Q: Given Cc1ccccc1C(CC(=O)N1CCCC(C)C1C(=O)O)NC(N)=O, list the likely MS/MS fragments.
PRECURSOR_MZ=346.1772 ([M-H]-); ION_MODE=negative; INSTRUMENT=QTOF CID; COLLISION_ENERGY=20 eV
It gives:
140.108 (3) C8H14NO-; 142.088 (20) C7H12NO2-; 214.160 (10) C15H20N-; 285.161 (3) C17H21N2O2-; 286.145 (90) C17H20NO3-; 303.171 (83) C17H23N2O3-; 329.151 (7) C18H21N2O4-; 346.178 (100) C18H24N3O4-
